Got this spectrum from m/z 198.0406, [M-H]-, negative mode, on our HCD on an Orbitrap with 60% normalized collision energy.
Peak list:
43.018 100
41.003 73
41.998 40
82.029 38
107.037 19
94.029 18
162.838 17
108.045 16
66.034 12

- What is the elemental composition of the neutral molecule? C8H9NO5
- Ontology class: Organic acids and derivatives > Carboxylic acids and derivatives > Amino acids, peptides, and analogues
- Compound: Clavulanic acid
- Putative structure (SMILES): O=C(O)C1C(=CCO)OC2CC(=O)N21
- Which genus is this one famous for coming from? Streptomyces
